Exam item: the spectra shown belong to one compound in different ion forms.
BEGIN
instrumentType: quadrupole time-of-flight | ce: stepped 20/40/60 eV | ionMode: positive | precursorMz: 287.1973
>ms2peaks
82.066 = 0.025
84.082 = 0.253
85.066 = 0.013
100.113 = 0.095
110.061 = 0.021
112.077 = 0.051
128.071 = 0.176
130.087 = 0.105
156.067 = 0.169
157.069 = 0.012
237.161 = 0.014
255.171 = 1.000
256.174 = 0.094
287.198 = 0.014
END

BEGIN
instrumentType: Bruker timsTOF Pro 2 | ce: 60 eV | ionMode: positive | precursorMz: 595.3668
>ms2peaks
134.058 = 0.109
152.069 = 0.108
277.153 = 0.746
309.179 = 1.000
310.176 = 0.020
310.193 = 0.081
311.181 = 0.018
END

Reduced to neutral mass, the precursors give 286.1900 from 287.1973 as [M+H]+, 286.1888 from 595.3668 as [2M+Na]+.
So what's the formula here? C14H26N2O4
Annotated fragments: from the [M+H]+ precursor, 255.171 C13H23N2O3+; 156.067 C7H10NO3+; 130.087 C6H12NO2+; 128.071 C6H10NO2+; 84.082 C5H10N+
Resolved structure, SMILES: CCC(CC)(CNC(=O)N1CCC(C)(C(=O)O)C1)OC
